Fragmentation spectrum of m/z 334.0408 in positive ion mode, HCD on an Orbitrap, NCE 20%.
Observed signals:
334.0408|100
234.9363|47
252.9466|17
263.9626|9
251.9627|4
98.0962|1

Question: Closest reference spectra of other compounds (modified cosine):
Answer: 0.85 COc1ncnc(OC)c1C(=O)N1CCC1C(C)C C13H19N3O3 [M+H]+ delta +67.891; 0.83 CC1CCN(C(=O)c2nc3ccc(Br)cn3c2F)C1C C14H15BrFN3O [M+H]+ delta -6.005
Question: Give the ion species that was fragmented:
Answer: [M+H]+
Question: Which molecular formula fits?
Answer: C11H16IN3O
Question: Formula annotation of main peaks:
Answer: 263.9626 C6H7IN3O+; 251.9627 C5H7IN3O+; 234.9363 C5H4IN2O+
Question: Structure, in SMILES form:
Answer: CC1CCCCN1C(=O)c1nn(C)cc1I
